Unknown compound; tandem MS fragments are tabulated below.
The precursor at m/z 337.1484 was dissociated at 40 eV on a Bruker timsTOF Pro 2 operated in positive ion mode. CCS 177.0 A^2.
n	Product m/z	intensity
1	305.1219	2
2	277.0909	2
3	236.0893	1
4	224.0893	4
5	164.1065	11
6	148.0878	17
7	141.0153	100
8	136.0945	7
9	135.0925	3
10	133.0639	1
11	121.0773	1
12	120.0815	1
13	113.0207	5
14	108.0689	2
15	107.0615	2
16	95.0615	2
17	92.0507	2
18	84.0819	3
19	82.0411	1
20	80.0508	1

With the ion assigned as [M+H]+, the free molecule has mass 337.1484 - 1.0073 = 336.1411.
Formula: C16H18F2N4O2, +4.0 ppm, RDBE 9 (one of 52 candidates at 10 ppm).
What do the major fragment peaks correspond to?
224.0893 C12H12F2NO+, loss of C4H7N3O
141.0153 C7H3F2O+, loss of C9H16N4O
113.0207 C6H3F2+, loss of C10H16N4O2
84.0819 C5H10N+, loss of C11H9F2N3O2; tetrahydropyridinium (piperidine type)
Formula C16H18F2N4O2 - structure COCc1n[nH]c(C2CCCCN2C(=O)c2cc(F)ccc2F)n1.
No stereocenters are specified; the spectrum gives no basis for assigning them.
